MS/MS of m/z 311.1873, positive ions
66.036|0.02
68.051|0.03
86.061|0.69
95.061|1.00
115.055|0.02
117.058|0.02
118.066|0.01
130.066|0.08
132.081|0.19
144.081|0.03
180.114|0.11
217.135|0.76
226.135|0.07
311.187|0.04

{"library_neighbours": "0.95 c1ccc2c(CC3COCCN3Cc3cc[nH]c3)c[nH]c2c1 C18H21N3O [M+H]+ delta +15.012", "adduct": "[M+H]+", "neutral_mass": "310.1794", "candidate_formulas": "C18H22N4O (+2.1 ppm), C8H20F2N10O (+3.4 ppm), C14H28ClFN2O2 (-7.4 ppm); 24 CHNOPSFCl formulas within 10 ppm", "formula": "C18H22N4O", "fragments": "217.135 C13H17N2O+, 180.114 C9H14N3O+, 132.081 C9H10N+, 95.061 C5H7N2+, 86.061 C4H8NO+", "diagnostic_ions": "130.066 = indolylmethyl (quinolinium)", "smiles": "Cc1n[nH]cc1CN1CCOCC1Cc1c[nH]c2ccccc12", "instrument": "Bruker timsTOF Pro 2", "collision_energy": "20/40/60 eV combined", "ccs": "169.1"}
